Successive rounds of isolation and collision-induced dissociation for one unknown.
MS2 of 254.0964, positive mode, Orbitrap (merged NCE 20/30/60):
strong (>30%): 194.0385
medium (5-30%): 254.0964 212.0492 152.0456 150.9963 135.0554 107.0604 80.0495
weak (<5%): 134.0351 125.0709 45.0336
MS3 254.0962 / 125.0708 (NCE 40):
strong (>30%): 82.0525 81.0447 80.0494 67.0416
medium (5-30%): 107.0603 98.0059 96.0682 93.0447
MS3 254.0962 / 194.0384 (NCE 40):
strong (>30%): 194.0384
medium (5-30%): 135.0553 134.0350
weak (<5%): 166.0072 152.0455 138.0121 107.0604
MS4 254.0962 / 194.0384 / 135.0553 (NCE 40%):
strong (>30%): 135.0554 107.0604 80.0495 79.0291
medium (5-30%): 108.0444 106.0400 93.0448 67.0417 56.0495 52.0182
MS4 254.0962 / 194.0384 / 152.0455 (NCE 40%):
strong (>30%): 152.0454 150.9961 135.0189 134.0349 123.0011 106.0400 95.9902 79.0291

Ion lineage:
C11H16N3O2S+, minus C3H8O gives C8H8N3OS+, minus CHNS gives C7H7N2O+
{"adduct": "[M+H]+", "formula": "C11H15N3O2S", "class": "Organoheterocyclic compounds > Pyrrolopyrimidines", "smiles": "CC(C)OCCn1c(=S)[nH]c(=O)c2[nH]ccc21", "name": "Verdiperstat"}
